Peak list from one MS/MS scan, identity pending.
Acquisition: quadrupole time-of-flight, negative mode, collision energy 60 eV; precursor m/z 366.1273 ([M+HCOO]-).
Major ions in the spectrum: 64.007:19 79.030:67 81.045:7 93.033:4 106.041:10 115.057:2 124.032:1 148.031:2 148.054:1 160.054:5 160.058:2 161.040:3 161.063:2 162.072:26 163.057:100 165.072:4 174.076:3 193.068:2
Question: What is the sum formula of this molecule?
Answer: C16H17F2N3O2
Question: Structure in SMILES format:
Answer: Cn1cc(C(=O)NC2(c3ccc(F)cc3F)CCOCC2)cn1
Question: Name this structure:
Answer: N-[4-(2,4-difluorophenyl)oxan-4-yl]-1-methyl-1H-pyrazole-4-carboxamide
